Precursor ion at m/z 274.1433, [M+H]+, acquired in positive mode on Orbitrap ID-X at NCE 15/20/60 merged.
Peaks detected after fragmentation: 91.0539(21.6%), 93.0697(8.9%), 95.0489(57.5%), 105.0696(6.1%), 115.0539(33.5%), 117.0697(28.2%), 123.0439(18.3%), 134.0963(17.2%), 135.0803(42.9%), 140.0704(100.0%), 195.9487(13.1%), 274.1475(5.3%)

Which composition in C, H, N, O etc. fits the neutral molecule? C16H19NO3. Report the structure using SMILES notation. Cc1ccccc1C(CO)NC(=O)Cc1ccc(C)o1.
